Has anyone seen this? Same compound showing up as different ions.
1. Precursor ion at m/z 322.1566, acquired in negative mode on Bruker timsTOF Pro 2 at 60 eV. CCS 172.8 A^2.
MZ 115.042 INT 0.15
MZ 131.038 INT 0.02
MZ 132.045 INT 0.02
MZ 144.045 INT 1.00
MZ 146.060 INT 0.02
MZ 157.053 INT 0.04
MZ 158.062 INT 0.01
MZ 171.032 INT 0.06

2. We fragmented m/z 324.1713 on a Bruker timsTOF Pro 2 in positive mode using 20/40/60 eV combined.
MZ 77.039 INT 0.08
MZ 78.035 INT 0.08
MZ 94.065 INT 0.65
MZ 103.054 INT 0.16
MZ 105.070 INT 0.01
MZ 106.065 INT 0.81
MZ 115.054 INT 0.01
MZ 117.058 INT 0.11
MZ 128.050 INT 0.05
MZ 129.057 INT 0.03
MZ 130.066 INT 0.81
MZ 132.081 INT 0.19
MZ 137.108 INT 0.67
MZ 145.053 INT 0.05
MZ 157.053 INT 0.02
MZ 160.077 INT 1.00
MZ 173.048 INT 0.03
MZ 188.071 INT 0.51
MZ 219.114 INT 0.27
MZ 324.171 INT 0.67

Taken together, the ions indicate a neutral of 323.1639 from 322.1566 as [M-H]-, 323.1640 from 324.1713 as [M+H]+.
{"formula": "C19H21N3O2", "fragments": "from the [M+H]+ precursor, 160.077 C10H10NO+; 137.108 C8H13N2+; 130.066 C9H8N+; 106.065 C7H8N+; 94.065 C6H8N+", "smiles": "COc1cccc2[nH]cc(CC(=O)N(C)CCc3ccccn3)c12", "name": "2-(4-methoxy-1H-indol-3-yl)-N-methyl-N-[2-(pyridin-2-yl)ethyl]acetamide"}
